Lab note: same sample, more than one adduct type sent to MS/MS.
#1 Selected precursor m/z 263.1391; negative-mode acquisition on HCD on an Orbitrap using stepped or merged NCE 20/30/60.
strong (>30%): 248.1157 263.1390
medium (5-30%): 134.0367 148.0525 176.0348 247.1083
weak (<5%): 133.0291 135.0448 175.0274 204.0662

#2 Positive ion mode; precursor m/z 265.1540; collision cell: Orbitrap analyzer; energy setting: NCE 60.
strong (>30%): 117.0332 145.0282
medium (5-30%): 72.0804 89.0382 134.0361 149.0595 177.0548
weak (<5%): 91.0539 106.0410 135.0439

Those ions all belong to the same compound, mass 264.1464 from 263.1391 as [M-H]-; 264.1467 from 265.1540 as [M+H]+.
FORMULA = C14H20N2O3
FRAGMENTS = from the [M-H]- precursor, 248.1157 C13H16N2O3-; 247.1083 C13H15N2O3-; 176.0348 C9H6NO3-; 148.0525 C9H8O2-; 134.0367 C8H6O2-
NP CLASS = Alkaloids > Ornithine alkaloids
SMILES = COc1cc(C=CC(=O)NCCCCN)ccc1O
NAME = Feruloylputrescine
